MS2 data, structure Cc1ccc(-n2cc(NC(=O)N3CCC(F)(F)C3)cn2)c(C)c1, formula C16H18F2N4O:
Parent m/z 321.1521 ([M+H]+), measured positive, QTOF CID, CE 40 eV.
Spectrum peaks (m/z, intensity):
134.0418 (17, C5H6F2NO+), 144.0755 (27), 159.0921 (14, C10H11N2+), 171.0902 (42), 172.0636 (13), 187.0887 (16), 199.0746 (56, C11H9N3O+), 214.0981 (100, C12H12N3O+)
